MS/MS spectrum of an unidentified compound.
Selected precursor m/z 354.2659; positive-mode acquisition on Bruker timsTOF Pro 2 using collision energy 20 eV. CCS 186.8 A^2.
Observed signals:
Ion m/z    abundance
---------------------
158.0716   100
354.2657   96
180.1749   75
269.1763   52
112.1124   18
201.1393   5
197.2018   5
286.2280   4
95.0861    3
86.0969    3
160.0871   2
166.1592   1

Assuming [M+H]+, what neutral mass results? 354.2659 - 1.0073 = 353.2586 Da.
Against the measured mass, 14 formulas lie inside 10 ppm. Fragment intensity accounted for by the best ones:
C21H31N5 +1.9 ppm, 100%
C20H36ClN3 -3.3 ppm, 39%
C18H35N5S -7.6 ppm, 39%
Most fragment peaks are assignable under C21H31N5, so it is kept (+1.9 ppm, RDBE 9).
Subformula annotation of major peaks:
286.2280 C18H28N3+, loss of C3H4N2
269.1763 C16H21N4+, loss of piperidine (C5H11N)
201.1393 C13H17N2+, loss of C8H15N3
197.2018 C12H25N2+, loss of C9H7N3
180.1749 C12H22N+, loss of C9H10N4
158.0716 C9H8N3+, loss of C12H24N2
112.1124 C7H14N+, loss of C14H18N4
95.0861 C7H11+, loss of C14H21N5
Fragment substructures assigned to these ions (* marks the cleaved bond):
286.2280 *C(NCC1(N2CCCCC2)CCCCC1)c1cccnc1
269.1763 *C1(CNC(c2cccnc2)c2ncc[nH]2)CCCCC1
201.1393 *C(NCC1(*)CCCCC1)c1cccnc1
197.2018 *NCC1(N2CCCCC2)CCCCC1
Annotation: c1cncc(C(NCC2(N3CCCCC3)CCCCC2)c2ncc[nH]2)c1, C21H31N5
Record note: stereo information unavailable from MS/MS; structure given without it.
